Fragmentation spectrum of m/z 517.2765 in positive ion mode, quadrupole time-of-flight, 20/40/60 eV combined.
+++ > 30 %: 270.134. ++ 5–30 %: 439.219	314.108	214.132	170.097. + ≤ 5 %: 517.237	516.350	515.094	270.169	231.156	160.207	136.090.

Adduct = [2M+Na]+
Neutral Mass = 247.1433
Formula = C12H17N5O
Smiles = N#Cc1ncn(CC(=O)N(C)C2CCCCC2)n1
